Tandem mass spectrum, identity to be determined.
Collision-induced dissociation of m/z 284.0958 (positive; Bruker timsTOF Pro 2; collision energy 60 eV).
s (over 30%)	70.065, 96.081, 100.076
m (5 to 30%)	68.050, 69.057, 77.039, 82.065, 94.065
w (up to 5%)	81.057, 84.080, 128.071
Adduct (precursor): [M+H]+. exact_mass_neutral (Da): 283.0878. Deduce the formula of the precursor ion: C13H18NO4S+. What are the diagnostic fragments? 77.039 = phenyl, 70.065 = pyrrolinium (proline/pyrrolidine immonium). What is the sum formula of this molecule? C13H17NO4S. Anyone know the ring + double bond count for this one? 6. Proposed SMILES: C(CS(=O)(=O)c1ccccc1)N1CCCC1C(=O)O.
